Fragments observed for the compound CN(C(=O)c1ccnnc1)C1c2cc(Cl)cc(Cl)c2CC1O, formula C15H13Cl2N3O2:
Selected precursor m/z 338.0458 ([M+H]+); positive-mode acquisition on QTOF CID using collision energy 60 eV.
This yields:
over 30%: 81.045; 109.040; 131.049 | 5 to 30%: 82.029; 138.067; 166.019; 170.977
CCS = 182.1
